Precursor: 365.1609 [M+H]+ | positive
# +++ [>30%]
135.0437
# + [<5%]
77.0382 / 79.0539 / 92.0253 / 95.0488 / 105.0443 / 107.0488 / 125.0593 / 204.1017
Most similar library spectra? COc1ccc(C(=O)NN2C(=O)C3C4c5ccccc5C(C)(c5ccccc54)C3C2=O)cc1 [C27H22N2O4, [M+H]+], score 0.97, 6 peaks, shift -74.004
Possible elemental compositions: C11H22FN8O3P (-0.1 ppm), C20H20N4O3 (+0.2 ppm), C17H29FO3S2 (-1.6 ppm), C12H24N6O5S (+2.0 ppm), C17H27ClF2N2S (-4.2 ppm); 40 CHNOPSFCl formulas within 5 ppm
Based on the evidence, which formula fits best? C20H20N4O3
Parent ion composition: C20H21N4O3+
Do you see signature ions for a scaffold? 135.0437 = methylenedioxybenzyl or methoxybenzoyl, 77.0382 = phenyl
Structure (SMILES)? COc1ccc(C(=O)N2CCN(c3ccc(-c4ccco4)nn3)CC2)cc1
Instrument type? Orbitrap ID-X
CE: 60% (normalized)
